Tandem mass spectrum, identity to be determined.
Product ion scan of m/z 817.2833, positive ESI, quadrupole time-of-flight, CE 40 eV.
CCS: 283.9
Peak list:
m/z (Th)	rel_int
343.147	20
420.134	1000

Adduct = [2M+Na]+
Formula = C21H23N3O3S
Smiles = O=C(NCC1CN(Cc2ccccc2)CCCO1)c1csc(-c2ccoc2)n1
